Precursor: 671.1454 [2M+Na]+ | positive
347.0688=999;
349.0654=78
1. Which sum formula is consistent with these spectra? C14H14ClFN4O2
2. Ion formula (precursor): C28H28Cl2F2N8NaO4+
3. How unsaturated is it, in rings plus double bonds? 9
4. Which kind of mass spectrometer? Bruker timsTOF Pro 2
5. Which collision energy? stepped 20/40/60 eV
6. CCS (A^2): 249.7
